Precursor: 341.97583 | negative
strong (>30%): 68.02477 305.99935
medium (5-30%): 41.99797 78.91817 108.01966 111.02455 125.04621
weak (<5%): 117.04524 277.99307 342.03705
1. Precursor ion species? [M+Cl]-
2. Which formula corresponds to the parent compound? C11H10BrN5O
3. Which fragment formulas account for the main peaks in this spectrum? 305.99935 C11H9BrN5O-, 125.04621 C4H5N4O-, 117.04524 C7H5N2-, 108.01966 C4H2N3O-, 78.91817 Br-, 68.02477 C2H2N3-, 41.99797 CNO-
4. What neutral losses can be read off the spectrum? ClH (hydrogen chloride) to 305.99935
5. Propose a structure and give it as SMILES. c1ncn(CC(=O)NN=Cc2cccc(Br)c2)n1
6. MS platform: Orbitrap ID-X
7. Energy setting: NCE 20/30/60 merged
